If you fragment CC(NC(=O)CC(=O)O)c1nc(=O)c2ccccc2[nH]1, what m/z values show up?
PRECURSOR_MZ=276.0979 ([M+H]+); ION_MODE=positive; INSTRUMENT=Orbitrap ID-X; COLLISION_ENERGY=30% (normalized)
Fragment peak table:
#Product m/z | Int.
44.050 | 0.03
147.055 | 0.38
173.071 | 0.82
190.098 | 1.00
214.098 | 0.14
216.077 | 0.54
232.108 | 0.04
240.077 | 0.03
258.088 | 0.31
